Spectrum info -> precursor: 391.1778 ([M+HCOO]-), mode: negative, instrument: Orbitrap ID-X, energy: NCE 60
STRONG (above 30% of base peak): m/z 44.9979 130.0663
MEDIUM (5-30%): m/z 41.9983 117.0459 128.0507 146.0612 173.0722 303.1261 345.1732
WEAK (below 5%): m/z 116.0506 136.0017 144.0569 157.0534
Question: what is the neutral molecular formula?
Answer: C21H22N4O
Question: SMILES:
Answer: CC(C)n1cnc2cc(CNC(=O)Cc3c[nH]c4ccccc34)ccc21
Question: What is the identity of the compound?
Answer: 2-(1H-INDOL-3-YL)-N-{[1-(PROPAN-2-YL)-1H-1,3-BENZODIAZOL-5-YL]METHYL}ACETAMIDE
